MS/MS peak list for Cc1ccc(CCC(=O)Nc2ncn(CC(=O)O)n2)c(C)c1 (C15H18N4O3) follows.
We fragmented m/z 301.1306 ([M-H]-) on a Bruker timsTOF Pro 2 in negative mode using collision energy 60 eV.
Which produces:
97.051,100
201.102,44
159.080,37
95.036,30
109.014,19
157.067,9
68.023,7
176.105,6
176.109,5
